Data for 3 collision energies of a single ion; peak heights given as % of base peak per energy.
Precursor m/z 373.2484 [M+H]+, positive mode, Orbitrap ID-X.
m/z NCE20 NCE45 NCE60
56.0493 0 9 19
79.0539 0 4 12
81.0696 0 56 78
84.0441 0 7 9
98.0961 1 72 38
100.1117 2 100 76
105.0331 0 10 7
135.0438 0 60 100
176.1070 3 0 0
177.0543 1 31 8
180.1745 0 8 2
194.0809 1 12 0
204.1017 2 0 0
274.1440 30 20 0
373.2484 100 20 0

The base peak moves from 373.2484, C22H33N2O3+, at the lowest energy to 135.0438, C8H7O2+, at the highest.
1. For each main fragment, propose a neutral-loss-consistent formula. 274.1440 C16H20NO3+; 194.0809 C10H12NO3+; 177.0543 C10H9O3+; 135.0438 C8H7O2+; 105.0331 C7H5O+; 100.1117 C6H14N+; 98.0961 C6H12N+; 81.0696 C6H9+
2. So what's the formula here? C22H32N2O3
3. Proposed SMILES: CC1CCN(C2CCC(NC(=O)CC3COc4ccccc4O3)CC2)CC1
